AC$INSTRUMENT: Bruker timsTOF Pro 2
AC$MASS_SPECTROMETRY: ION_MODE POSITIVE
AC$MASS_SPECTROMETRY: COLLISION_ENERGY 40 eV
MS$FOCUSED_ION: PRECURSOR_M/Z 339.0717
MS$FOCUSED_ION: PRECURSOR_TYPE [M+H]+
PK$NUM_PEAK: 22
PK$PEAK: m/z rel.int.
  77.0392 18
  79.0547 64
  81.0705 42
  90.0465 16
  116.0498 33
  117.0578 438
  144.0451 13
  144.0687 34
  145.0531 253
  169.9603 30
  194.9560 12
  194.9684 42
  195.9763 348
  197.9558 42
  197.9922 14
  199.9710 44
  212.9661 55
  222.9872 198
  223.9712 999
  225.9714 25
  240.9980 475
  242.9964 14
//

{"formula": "C15H19BrN2O2", "name": "5-bromo-N-(1-cyclobutyl-2-hydroxyethyl)-2-cyclopropylpyridine-3-carboxamide", "smiles": "O=C(NC(CO)C1CCC1)c1cc(Br)cnc1C1CC1"}
